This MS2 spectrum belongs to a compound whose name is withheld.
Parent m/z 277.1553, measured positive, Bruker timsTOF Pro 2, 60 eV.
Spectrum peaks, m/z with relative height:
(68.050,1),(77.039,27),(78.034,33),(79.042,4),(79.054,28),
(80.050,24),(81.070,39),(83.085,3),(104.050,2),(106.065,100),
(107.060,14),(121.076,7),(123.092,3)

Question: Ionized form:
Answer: [M+H]+
Question: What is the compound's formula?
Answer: C15H20N2O3
Question: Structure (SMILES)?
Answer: CC(NC(=O)C1CCC(C(=O)O)CC1)c1cccnc1
